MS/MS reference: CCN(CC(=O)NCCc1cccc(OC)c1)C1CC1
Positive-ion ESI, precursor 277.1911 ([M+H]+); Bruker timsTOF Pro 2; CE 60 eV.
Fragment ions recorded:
98.0971(1.000) C6H12N+; 77.0387(0.194) C6H5+; 79.0550(0.189) C6H7+; 103.0547(0.179) C8H7+; 105.0706(0.166) C8H9+; 91.0547(0.146) C7H7+; 70.0660(0.125) C4H8N+; 135.0810(0.084) C9H11O+; 82.0656(0.079) C5H8N+; 83.0736(0.059) C5H9N+; 120.0576(0.058) C8H8O+; 68.0500(0.057) C4H6N+; 121.0643(0.040) C8H9O+; 84.0809(0.033) C5H10N+
Ion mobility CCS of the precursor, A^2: 165.4
